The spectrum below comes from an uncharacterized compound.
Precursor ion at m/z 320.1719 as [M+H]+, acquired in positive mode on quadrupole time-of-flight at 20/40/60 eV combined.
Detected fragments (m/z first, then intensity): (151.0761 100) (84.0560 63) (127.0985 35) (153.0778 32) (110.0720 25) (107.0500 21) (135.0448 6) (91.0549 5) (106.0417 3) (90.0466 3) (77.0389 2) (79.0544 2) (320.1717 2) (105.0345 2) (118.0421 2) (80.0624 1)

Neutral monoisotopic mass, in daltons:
319.1644
Main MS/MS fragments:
153.0778 C6H9N4O+; 151.0761 C9H11O2+; 135.0448 C8H7O2+; 127.0985 C5H11N4+; 110.0720 C5H8N3+; 107.0500 C7H7O+; 91.0549 C7H7+; 84.0560 C3H6N3+
m/z 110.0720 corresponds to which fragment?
C5H8N3+
Diagnostic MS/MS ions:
107.0500 = hydroxybenzyl, 91.0549 = benzyl/tropylium, 77.0389 = phenyl
Best-fit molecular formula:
C15H21N5O3
Sum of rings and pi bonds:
8
Annotation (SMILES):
COc1ccc(CNC(=O)NC(C)c2nncn2C)cc1OC
